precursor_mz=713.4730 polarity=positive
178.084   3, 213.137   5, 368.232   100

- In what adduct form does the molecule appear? [2M+Na]+
- Which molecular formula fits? C20H31N3O2
- Can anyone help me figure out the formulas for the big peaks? 368.232 C20H31N3NaO2+; 213.137 C12H18N2Na+; 178.084 C8H13NNaO2+
- What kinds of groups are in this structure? methoxy, aniline nitrogen, urea, benzene ring, piperidine
- Resolved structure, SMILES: C1CC(N(C)c2ccccc2)CCN1C(=O)NC1CCCCC1OC
- MS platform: Bruker timsTOF Pro 2
- Energy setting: 40 eV
- CCS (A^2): 276.9
